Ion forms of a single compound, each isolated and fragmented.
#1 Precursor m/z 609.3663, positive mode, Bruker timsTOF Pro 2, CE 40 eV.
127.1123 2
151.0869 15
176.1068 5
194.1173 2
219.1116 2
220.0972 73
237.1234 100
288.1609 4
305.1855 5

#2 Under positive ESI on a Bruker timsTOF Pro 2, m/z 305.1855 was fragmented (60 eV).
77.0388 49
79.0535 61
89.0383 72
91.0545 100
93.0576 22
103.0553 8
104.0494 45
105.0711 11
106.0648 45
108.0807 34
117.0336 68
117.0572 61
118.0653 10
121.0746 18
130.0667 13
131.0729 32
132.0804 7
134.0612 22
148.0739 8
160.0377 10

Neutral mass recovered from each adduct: 304.1795 from 609.3663 as [2M+H]+; 304.1782 from 305.1855 as [M+H]+.
- From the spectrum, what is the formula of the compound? C17H24N2O3
- Give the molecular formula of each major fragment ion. from the [M+H]+ precursor, 117.0572 C8H7N+; 117.0336 C8H5O+; 91.0545 C7H7+; 89.0383 C7H5+; 79.0535 C6H7+
- 2D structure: CCC(OC1CCCC1)C(=O)Nc1cc(C(N)=O)ccc1C
